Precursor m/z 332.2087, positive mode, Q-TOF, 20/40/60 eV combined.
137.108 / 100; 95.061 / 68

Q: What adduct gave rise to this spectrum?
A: [M+H]+
Q: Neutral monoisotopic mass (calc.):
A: 331.2008
Q: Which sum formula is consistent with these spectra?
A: C17H25N5O2
Q: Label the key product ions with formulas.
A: 137.108 C8H13N2+, 95.061 C5H7N2+
Q: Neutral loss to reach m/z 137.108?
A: C9H13N3O2
Q: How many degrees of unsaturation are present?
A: 8
Q: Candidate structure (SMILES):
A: o1c(C)nnc1C12COCC1CN(Cc1cn(C(C)C)nc1C)C2
